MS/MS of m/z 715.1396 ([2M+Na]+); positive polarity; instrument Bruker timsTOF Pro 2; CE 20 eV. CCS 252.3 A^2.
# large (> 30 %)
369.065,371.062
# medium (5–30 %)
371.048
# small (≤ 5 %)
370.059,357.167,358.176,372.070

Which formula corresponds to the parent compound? C14H19ClN2O4S
